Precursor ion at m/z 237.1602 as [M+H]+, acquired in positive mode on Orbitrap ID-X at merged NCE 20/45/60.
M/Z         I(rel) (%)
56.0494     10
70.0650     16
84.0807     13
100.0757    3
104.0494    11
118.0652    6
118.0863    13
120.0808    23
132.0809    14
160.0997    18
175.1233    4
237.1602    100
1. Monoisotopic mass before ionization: 236.1525
2. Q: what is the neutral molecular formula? C13H20N2O2
3. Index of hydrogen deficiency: 5
4. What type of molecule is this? Diazinanes / Piperazines
5. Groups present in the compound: alcohol; tertiary amine; aniline nitrogen; benzene ring; piperazine
6. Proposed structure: OCC(O)CN1CCN(c2ccccc2)CC1
